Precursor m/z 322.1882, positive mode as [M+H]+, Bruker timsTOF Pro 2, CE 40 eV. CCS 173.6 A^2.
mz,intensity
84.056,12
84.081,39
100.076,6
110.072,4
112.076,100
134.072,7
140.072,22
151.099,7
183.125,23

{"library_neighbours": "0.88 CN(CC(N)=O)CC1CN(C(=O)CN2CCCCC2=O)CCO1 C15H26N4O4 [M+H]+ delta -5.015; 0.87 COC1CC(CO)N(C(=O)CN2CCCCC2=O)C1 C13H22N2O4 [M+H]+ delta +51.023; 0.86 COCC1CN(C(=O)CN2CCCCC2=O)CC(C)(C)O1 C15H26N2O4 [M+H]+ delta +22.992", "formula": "C15H23N5O3", "fragments": "183.125 C8H15N4O+, 112.076 C6H10NO+, 84.081 C5H10N+", "smiles": "COC1CC(c2nc(C)n[nH]2)N(C(=O)CN2CCCCC2=O)C1", "name": "1-{2-[(2S,4R)-4-methoxy-2-(3-methyl-1H-1,2,4-triazol-5-yl)pyrrolidin-1-yl]-2-oxoethyl}piperidin-2-one"}
